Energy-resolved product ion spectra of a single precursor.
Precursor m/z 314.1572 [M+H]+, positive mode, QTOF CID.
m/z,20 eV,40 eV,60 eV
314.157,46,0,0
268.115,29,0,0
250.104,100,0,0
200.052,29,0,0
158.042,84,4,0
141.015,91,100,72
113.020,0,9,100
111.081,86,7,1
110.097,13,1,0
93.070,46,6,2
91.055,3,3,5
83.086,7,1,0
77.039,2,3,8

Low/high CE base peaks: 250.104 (C14H14F2NO+) / 113.020 (C6H3F2+).
Question: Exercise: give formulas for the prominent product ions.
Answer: 268.115 C14H16F2NO2+; 250.104 C14H14F2NO+; 200.052 C9H8F2NO2+; 158.042 C7H6F2NO+; 141.015 C7H3F2O+; 113.020 C6H3F2+; 111.081 C7H11O+; 110.097 C7H12N+
Question: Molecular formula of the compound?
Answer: C16H21F2NO3
Question: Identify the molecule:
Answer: N-[3-ethoxy-1-(hydroxymethyl)-2,2-dimethylcyclobutyl]-2,5-difluorobenzamide
Question: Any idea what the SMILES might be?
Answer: CCOC1CC(CO)(NC(=O)c2cc(F)ccc2F)C1(C)C
